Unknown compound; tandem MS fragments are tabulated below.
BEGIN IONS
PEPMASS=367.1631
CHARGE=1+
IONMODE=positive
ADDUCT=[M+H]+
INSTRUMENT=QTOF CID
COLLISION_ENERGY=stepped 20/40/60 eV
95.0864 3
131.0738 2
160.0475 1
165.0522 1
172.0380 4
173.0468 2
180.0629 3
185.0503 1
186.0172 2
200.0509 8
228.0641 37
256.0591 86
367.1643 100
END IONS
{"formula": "C19H21F3N2O2", "smiles": "O=C(c1cc(N2CCCC2=O)cc(C(F)(F)F)c1)N1CCC2(CCC2)C1"}
